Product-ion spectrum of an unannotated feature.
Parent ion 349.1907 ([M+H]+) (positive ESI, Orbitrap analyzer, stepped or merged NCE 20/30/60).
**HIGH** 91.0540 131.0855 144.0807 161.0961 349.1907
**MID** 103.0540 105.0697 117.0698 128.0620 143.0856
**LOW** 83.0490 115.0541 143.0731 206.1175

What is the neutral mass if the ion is [M+H]+? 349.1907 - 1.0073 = 348.1834 Da.
Accurate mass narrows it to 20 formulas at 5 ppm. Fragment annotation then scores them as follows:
C22H24N2O2 -1.0 ppm, 100%
C15H21FN8O +3.4 ppm, 99%
C19H25FN2O3 -4.3 ppm, 100%
Coverage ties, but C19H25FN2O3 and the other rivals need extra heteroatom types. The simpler C22H24N2O2 is right (-1.0 ppm; RDBE 12).
Assigned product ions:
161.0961 C11H13O+, loss of C11H12N2O
144.0807 C10H10N+, loss of C12H15NO2
131.0855 C10H11+, loss of C12H14N2O2
105.0697 C8H9+, loss of C14H16N2O2
91.0540 C7H7+, loss of C15H18N2O2
Substructure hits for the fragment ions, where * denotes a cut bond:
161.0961 *C1(c2ccccc2)CCOCC1
144.0807 *CCc1c[nH]c2ccccc12
Structure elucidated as O=C(NCCc1c[nH]c2ccccc12)C1(c2ccccc2)CCOCC1; its formula is C22H24N2O2.
